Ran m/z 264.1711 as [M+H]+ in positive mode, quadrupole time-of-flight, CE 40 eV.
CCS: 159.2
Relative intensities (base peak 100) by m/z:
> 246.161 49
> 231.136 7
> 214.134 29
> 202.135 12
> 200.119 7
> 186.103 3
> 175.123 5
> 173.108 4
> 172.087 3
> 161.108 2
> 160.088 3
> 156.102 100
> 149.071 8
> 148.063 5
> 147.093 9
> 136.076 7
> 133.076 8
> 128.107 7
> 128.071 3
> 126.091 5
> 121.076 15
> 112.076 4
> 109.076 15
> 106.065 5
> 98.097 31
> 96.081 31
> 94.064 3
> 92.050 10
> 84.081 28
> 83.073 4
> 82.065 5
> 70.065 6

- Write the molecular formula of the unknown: C14H21N3O2
- Deduced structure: Cc1cccc(NCC2CCCN2C(=O)COC)n1
